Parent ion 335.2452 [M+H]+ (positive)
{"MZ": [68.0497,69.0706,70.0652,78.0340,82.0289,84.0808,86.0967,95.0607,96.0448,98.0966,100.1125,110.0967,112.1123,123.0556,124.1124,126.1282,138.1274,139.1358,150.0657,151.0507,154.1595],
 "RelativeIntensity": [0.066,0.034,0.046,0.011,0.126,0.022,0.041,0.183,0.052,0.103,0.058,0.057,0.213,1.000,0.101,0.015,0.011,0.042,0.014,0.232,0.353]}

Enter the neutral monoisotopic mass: 334.2369
Which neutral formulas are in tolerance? C18H30N4O2 (+3.1 ppm), C15H34N4O2S (-7.0 ppm), C11H27FN10O (+7.7 ppm); 12 CHNOPSFCl formulas within 10 ppm
Neutral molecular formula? C18H30N4O2
Precursor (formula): C18H31N4O2+
Annotated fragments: 154.1595 C10H20N+, 151.0507 C7H7N2O2+, 124.1124 C8H14N+, 123.0556 C6H7N2O+, 112.1123 C7H14N+, 98.0966 C6H12N+, 95.0607 C5H7N2+, 68.0497 C4H6N+
Neutral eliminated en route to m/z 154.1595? C8H11N3O2
What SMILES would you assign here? Cc1nc(C(=O)NCC(C(C)C)N2CCC(C)CC2)c(=O)[nH]c1C
Instrument: Bruker timsTOF Pro 2
CE: 60 eV
CCS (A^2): 186.2
